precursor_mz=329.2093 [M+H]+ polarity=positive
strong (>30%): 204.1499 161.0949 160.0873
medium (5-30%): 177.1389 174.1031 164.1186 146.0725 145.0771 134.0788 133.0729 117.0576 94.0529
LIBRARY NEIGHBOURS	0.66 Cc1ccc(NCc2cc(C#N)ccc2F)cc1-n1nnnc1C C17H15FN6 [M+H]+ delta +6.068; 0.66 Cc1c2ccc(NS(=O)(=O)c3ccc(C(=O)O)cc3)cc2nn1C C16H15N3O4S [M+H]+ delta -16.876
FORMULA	C17H24N6O
PRECURSOR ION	C17H25N6O+
SMILES	CCCCc1cc(N2CCC(n3ccc(NC(C)=O)n3)C2)ncn1
NAME	N-{1-[1-(6-butylpyrimidin-4-yl)pyrrolidin-3-yl]-1H-pyrazol-3-yl}acetamide
INSTRUMENT	Bruker timsTOF Pro 2
COLLISION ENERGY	60 eV
CCS	176.0
